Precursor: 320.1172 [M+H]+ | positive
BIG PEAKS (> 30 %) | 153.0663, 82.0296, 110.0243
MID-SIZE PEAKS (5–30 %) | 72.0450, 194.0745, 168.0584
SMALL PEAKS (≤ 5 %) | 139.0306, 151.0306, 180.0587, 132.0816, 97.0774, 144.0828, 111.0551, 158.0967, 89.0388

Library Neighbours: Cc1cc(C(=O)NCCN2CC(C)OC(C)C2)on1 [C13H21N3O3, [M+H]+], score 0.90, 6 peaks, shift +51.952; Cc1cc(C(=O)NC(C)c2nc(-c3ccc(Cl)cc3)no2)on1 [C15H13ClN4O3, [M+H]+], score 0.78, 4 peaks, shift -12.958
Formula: C16H18ClN3O2
Precursor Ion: C16H19ClN3O2+
Smiles: Cc1cc(C(=O)NCCN2CCc3c(Cl)cccc3C2)on1
Name: N-[2-(5-chloro-1,2,3,4-tetrahydroisoquinolin-2-yl)ethyl]-3-methyl-1,2-oxazole-5-carboxamide
Instrument: Bruker timsTOF Pro 2
Collision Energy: 40 eV
Ccs: 175.9
